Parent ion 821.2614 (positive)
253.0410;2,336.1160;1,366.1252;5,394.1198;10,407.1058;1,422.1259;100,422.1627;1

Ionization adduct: [2M+Na]+
What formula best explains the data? C19H21N5O3S
MS2 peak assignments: 422.1259 C19H21N5NaO3S+
Canonical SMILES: n1nc(C(=O)Nc2nc(-c3cc(C)ccc3OC)cs2)cn1CC1(C)COC1
MS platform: Bruker timsTOF Pro 2
Collision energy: 20/40/60 eV combined
CCS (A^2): 271.9
